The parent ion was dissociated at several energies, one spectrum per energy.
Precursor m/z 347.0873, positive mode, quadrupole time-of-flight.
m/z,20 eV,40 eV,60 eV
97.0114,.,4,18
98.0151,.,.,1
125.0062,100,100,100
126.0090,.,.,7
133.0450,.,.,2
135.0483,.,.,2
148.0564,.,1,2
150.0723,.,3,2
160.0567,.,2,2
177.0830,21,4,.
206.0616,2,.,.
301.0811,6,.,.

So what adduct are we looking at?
[M+H]+
Main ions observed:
177.0830 C10H10FN2+
What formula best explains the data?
C17H15FN2O3S
Structural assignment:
c1c(F)ccc2c(CC(NC(=O)c3sccc3C)C(=O)O)c[nH]c12
